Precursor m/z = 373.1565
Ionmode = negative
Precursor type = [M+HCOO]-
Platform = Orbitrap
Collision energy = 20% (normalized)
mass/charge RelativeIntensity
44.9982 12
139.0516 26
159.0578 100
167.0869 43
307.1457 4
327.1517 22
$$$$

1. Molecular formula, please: C19H21FN2O2
2. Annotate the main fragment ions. 167.0869 C13H11-, 159.0578 C6H8FN2O2-, 139.0516 C6H7N2O2-
3. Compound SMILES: CC(NC(=O)C(c1ccccc1)c1ccccc1)C(=O)NCCF
